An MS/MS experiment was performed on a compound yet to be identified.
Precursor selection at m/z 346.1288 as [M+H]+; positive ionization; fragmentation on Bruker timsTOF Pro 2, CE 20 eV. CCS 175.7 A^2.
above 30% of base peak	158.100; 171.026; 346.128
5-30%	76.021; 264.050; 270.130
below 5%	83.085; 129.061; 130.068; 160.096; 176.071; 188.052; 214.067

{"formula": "C16H21F2NO3S", "smiles": "CCC1(CC)CN(C(=O)c2ccc(OC(F)F)cc2)CCS1=O"}
